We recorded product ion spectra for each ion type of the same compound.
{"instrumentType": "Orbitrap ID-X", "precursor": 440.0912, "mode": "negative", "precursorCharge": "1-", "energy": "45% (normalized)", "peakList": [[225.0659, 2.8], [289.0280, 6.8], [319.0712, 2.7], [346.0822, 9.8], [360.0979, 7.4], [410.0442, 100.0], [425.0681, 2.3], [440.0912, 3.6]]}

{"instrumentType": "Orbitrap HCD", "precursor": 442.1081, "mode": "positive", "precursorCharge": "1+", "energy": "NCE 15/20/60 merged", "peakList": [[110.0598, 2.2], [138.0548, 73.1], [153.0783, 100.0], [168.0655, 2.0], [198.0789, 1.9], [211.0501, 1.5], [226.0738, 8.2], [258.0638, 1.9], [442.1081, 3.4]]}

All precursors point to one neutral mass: 441.0985 from 440.0912 as [M-H]-, 441.1008 from 442.1081 as [M+H]+.
{"formula": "C21H19N3O6S", "fragments": "from the [M+H]+ precursor, 153.0783 C8H11NO2+; 138.0548 C7H8NO2+", "smiles": "COc1ccc(OC)c(NS(=O)(=O)c2ccc3c(c2)C(=O)N(C)c2ncccc2O3)c1", "name": "N-(2,5-dimethoxyphenyl)-11-methyl-10-oxo-10,11-dihydropyrido[3,2-b][1,4]benzoxazepine-8-sulfonamide"}
